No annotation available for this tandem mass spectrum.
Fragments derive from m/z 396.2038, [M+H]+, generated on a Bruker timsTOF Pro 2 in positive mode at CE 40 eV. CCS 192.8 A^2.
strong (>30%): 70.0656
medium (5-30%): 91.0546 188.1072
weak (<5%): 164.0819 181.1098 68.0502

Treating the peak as [M+H]+ leaves a neutral of 396.2038 - 1.0073 = 395.1965 Da.
Mass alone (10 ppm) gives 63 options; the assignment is C21H25N5O3, error +2.0 ppm, RDBE 12.
Going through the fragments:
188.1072 C12H14NO+, loss of C9H12N4O2
181.1098 C8H13N4O+, loss of C13H13NO2
164.0819 C8H10N3O+, loss of C13H16N2O2
91.0546 C7H7+, loss of C14H19N5O3; benzyl/tropylium
70.0656 C4H8N+, loss of C17H18N4O3; pyrrolinium (proline/pyrrolidine immonium)
Annotation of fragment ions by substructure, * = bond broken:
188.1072 *C1CCCN1C(=O)Cc1ccccc1
181.1098 *NC1CCN(c2cnn(C)c2)C1=O
164.0819 *C1CCN(c2cnn(C)c2)C1=O
91.0546 *Cc1ccccc1
Confirmed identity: N-[1-(1-methyl-1H-pyrazol-4-yl)-2-oxopyrrolidin-3-yl]-1-(2-phenylacetyl)pyrrolidine-2-carboxamide, C21H25N5O3, Cn1cc(N2CCC(NC(=O)C3CCCN3C(=O)Cc3ccccc3)C2=O)cn1
